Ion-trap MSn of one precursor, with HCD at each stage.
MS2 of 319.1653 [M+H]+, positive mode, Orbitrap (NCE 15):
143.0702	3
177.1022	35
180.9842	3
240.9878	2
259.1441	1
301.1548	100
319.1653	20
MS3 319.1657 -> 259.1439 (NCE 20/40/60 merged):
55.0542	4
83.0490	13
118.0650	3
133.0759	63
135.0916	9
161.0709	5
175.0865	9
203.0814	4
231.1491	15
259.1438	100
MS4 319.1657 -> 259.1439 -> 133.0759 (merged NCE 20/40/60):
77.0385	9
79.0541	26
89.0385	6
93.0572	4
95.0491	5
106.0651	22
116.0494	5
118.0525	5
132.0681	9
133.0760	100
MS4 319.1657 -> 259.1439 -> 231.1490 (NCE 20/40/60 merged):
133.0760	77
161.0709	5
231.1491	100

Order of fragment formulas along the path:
C17H23N2O4+ -(C2H4O2)-> C15H19N2O2+ -(C7H10O2)-> C8H9N2+
C17H23N2O4+ -(C2H4O2)-> C15H19N2O2+ -(CO)-> C14H19N2O+
Question: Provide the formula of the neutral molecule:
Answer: C17H22N2O4
Question: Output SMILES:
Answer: CC(=O)N1CCc2cc(NC(=O)CC(C)(C)CC(=O)O)ccc21
